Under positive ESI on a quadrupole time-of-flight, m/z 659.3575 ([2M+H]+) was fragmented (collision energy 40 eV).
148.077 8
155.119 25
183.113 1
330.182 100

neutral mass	329.1739
formula	C18H23N3O3
fragments	330.182 C18H24N3O3+, 155.119 C8H15N2O+, 148.077 C9H10NO+
smiles	c12ccccc1C(C(=O)N1CCC3(CCNC3=O)CC1)NCCO2
